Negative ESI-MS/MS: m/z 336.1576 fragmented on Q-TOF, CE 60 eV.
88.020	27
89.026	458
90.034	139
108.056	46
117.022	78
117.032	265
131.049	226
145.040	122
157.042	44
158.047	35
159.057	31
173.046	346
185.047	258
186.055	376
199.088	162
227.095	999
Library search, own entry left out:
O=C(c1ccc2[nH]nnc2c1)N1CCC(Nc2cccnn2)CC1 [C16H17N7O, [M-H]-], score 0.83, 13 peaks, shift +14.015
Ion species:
[M-H]-
Possible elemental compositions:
C17H19N7O (-0.7 ppm), C16H29ClFNOS (+1.9 ppm), C12H19F4N7 (+3.2 ppm), C16H23N3O5 (+3.3 ppm); 35 CHNOPSFCl formulas within 10 ppm
Proposed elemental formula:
C17H19N7O
Which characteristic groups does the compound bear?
amide; benzene ring; piperidine
Best-matching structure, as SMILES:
CN(c1cccnn1)C1CCN(C(=O)c2ccc3[nH]nnc3c2)CC1
